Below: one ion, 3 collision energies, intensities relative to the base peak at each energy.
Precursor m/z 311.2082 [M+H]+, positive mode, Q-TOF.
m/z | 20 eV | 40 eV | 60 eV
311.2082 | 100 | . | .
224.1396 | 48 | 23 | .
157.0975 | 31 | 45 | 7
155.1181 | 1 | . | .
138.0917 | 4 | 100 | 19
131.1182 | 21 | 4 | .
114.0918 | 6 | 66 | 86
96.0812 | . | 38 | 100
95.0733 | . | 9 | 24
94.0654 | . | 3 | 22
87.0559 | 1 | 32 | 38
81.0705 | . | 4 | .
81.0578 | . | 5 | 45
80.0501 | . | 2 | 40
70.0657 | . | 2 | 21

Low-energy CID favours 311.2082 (C15H27N4O3+), whereas high-energy CID favours 96.0812 (C6H10N+).
fragments	224.1396 C11H18N3O2+, 157.0975 C7H13N2O2+, 138.0917 C8H12NO+, 131.1182 C6H15N2O+, 114.0918 C6H12NO+, 96.0812 C6H10N+, 95.0733 C6H9N+, 94.0654 C6H8N+
formula	C15H26N4O3
name	3-[2-(3,5-dimethyl-1,2-oxazol-4-yl)propyl]-1-[2-(morpholin-4-yl)ethyl]urea
smiles	Cc1noc(C)c1C(C)CNC(=O)NCCN1CCOCC1
